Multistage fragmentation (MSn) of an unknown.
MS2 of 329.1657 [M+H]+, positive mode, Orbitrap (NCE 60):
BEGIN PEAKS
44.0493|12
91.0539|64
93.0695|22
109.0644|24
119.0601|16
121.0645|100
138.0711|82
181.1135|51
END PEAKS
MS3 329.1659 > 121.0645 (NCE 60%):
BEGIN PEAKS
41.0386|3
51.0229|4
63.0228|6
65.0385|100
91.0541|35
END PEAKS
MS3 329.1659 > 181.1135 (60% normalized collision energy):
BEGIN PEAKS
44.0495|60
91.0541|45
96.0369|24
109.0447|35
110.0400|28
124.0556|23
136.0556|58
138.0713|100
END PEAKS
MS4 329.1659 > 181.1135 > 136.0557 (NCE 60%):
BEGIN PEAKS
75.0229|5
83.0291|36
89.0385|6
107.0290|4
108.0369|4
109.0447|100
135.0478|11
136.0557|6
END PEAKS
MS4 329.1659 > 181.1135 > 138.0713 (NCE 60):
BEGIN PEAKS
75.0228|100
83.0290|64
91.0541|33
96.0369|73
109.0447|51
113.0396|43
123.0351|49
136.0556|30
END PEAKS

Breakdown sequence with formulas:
C19H22FN2O2+ -(C11H13FN2O)-> C8H9O+
C19H22FN2O2+ -(C9H8O2)-> C10H14FN2+ -(C2H7N)-> C8H7FN+
C19H22FN2O2+ -(C9H8O2)-> C10H14FN2+ -(C2H5N)-> C8H9FN+
FORMULA: C19H21FN2O2
SMILES: COc1ccccc1CC(=O)N1CCN(c2ccc(F)cc2)CC1
